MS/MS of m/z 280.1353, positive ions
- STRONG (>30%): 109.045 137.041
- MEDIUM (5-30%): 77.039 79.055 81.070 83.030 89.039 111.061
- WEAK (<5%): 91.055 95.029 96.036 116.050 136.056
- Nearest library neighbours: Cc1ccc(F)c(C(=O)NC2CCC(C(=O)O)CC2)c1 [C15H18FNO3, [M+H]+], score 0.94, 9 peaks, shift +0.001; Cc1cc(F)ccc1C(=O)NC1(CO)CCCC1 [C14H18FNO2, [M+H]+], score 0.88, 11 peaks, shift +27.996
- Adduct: [M+H]+
- Monoisotopic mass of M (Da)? 279.1271
- So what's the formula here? C15H18FNO3
- Peak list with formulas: 137.041 C8H6FO+, 109.045 C7H6F+, 81.070 C6H9+
- What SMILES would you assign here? Cc1ccc(C(=O)NC2CCC(C(=O)O)CC2)c(F)c1
- MS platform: Bruker timsTOF Pro 2
- CE: 60 eV
- Collision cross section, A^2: 167.0
